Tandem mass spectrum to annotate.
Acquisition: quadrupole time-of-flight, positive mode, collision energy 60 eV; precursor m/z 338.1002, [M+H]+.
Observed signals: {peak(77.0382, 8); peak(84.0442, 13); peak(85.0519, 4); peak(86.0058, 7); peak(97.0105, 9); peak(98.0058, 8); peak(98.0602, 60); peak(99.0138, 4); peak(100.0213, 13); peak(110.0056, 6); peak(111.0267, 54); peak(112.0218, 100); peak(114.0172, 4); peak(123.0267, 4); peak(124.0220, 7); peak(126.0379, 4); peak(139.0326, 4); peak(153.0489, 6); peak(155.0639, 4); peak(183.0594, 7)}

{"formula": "C15H19N3O2S2", "smiles": "O=C(CN1CCOC(c2nccs2)C1)NCCc1cccs1", "name": "2-[2-(1,3-thiazol-2-yl)morpholin-4-yl]-N-[2-(thiophen-2-yl)ethyl]acetamide"}
